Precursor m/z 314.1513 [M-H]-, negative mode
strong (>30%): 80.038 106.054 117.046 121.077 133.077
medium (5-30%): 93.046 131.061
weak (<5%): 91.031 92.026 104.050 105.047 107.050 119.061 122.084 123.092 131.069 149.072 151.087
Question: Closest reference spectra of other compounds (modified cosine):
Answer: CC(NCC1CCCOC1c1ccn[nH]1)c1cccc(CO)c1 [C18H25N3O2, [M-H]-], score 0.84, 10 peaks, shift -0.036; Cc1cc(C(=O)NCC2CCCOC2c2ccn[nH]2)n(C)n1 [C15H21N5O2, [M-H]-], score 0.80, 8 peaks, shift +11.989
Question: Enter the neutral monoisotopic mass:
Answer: 315.1583
Question: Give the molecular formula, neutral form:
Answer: C17H21N3O3
Question: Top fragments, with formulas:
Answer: 133.077 C8H9N2-, 121.077 C7H9N2-, 117.046 C7H5N2-, 106.054 C6H6N2-, 80.038 C4H4N2-
Question: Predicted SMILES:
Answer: O=C(NCc1cccc(CO)c1)C1CCCOC1c1ncc[nH]1
Question: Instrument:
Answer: Bruker timsTOF Pro 2
Question: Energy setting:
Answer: 60 eV
Question: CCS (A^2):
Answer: 170.8
